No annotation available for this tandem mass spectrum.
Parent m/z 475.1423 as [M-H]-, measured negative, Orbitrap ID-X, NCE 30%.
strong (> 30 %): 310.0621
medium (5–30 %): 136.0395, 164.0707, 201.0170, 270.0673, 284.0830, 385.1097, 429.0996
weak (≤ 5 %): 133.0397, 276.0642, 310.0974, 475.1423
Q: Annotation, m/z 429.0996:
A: C23H14FN4O4-
Q: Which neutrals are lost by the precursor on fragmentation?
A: C2H6O (ethanol) to 429.0996
Q: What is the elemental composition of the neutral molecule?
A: C25H21FN4O5
Q: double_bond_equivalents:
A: 17
Q: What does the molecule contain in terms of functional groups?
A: ester, amide, benzene ring, pyridine, pyrimidine, aryl fluoride
Q: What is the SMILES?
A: c12cccnc1c(=O)n(Cc1ccc(F)cc1)c(=O)n2CC(=O)Nc1ccccc1C(=O)OCC
